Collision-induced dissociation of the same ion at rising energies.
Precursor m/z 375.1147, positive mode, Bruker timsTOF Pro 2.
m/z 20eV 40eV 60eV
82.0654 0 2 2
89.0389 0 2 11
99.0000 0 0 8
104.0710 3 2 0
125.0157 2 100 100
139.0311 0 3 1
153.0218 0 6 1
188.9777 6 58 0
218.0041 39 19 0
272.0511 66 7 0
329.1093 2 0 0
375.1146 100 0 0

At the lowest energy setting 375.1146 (C16H24ClN2O4S+) is the base peak; at the highest, 125.0157 (C7H6Cl+) is.
adduct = [M+H]+
formula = C16H23ClN2O4S
smiles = CCN(CC(=O)O)C1CCN(S(=O)(=O)c2cccc(Cl)c2C)CC1
